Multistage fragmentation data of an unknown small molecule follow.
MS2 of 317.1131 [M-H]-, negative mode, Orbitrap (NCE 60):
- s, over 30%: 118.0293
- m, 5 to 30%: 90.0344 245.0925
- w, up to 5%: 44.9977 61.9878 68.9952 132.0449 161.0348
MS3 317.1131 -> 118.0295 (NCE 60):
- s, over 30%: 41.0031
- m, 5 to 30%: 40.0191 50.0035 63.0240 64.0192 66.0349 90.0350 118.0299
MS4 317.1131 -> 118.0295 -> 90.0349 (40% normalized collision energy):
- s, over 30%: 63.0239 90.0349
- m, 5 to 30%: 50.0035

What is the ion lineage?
C16H17N2O5- -(C9H13NO4)-> C7H4NO- -(CO)-> C6H4N-
Formula	C16H18N2O5
Smiles	O=C(O)CCN(C(=O)c1nccc2occc12)C1CCOCC1
